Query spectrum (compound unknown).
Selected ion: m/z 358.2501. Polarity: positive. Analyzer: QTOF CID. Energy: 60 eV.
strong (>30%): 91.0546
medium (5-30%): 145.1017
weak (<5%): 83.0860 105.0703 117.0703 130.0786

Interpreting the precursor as [M+H]+ gives M = 358.2501 - 1.0073, i.e. 357.2428 Da.
Accurate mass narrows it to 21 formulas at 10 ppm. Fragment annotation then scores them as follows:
C14H31N9S +1.4 ppm, 100%
C21H31N3O2 +3.3 ppm, 100%
C16H29F2N7 -6.8 ppm, 100%
C26H31N -7.9 ppm, 100%
Coverage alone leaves C21H31N3O2 and C26H31N tied. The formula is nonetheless C21H31N3O2 (+3.3 ppm, RDBE 8).
Annotated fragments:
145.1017 C11H13+, loss of C10H19N3O2
117.0703 C9H9+, loss of C12H23N3O2
91.0546 C7H7+, loss of C14H25N3O2
Hit: 3-[(cyclohexylcarbamoyl)amino]-N-[(1-phenylcyclobutyl)methyl]propanamide, C21H31N3O2, O=C(CCNC(=O)NC1CCCCC1)NCC1(c2ccccc2)CCC1
